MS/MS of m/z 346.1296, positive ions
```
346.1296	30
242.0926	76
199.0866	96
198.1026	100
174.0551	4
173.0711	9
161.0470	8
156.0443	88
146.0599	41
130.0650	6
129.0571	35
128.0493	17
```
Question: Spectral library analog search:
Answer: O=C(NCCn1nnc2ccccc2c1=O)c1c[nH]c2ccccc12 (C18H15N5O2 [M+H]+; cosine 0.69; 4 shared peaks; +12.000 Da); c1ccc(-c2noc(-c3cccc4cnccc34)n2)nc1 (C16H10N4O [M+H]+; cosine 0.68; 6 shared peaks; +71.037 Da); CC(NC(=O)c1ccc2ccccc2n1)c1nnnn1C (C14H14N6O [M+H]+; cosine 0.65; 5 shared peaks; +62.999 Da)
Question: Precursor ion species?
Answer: [M+H]+
Question: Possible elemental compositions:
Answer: C15H20FNO7 (-0.2 ppm), C19H15N5O2 (-0.7 ppm), C16H21F2NO3S (+3.8 ppm); 32 CHNOPSFCl formulas within 5 ppm
Question: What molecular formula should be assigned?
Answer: C19H15N5O2
Question: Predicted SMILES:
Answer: O=C(NCCn1nnc2ccccc2c1=O)c1ccc2ncccc2c1
Question: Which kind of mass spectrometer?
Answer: Orbitrap ID-X
Question: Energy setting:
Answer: stepped or merged NCE 20/30/60
